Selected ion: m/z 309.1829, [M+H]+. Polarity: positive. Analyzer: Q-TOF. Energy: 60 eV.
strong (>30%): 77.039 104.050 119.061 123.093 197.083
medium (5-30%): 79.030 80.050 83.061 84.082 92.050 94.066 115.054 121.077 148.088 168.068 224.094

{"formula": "C17H20N6", "groups": "secondary amine; aniline nitrogen; benzene ring; piperazine", "smiles": "CC1CN(c2ccc3nnc(-c4ccccc4)n3n2)CC(C)N1"}
